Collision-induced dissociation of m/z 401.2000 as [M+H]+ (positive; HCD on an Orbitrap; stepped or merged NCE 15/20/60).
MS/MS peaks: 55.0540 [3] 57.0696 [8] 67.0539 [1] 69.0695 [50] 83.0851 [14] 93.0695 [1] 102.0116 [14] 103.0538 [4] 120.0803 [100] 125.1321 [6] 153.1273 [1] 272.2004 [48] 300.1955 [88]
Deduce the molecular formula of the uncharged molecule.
C21H28N4O2S
Give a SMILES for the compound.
CC(C)C1CCC(C(=O)NC(Cc2ccccc2)C(=O)Nc2nncs2)CC1
